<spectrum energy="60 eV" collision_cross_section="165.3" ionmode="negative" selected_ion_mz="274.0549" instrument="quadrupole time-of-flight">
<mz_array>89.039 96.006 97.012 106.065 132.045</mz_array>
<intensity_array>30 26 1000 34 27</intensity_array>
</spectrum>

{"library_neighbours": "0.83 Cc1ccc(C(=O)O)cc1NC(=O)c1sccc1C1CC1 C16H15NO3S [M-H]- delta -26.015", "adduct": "[M-H]-", "neutral_mass": "275.0616", "candidate_formulas": "C14H13NO3S (+2.0 ppm), C10H12F2N3O2P (-4.9 ppm), C7H16ClFN3O3P (+7.2 ppm); 32 CHNOPSFCl formulas within 10 ppm", "formula": "C14H13NO3S", "groups": "carboxylic acid, amide, benzene ring, thiophene", "smiles": "Cc1ccc(C(=O)Nc2ccc(C(=O)O)c(C)c2)s1"}
